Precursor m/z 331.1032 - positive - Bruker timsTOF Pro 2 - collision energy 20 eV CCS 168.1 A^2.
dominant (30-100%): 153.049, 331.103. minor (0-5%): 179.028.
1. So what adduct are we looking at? [M+H]+
2. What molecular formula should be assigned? C16H15FN4OS
3. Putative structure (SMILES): Fc1cccc(Cc2noc(C3CCCN3c3nccs3)n2)c1
4. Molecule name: 3-[(3-fluorophenyl)methyl]-5-[1-(1,3-thiazol-2-yl)pyrrolidin-2-yl]-1,2,4-oxadiazole
